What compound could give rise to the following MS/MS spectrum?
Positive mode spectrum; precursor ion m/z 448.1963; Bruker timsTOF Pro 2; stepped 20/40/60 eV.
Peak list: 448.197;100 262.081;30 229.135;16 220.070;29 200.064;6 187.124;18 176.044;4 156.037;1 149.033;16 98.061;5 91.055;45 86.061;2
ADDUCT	[M+H]+
PRECURSOR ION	C22H25F3N5O2+
FORMULA	C22H24F3N5O2
GROUPS	amide, benzene ring, morpholine, pyrazole, trifluoromethyl
SMILES	Cc1nn(Cc2ccccc2)c(C)c1C1COCCN1C(=O)Cn1ccc(C(F)(F)F)n1
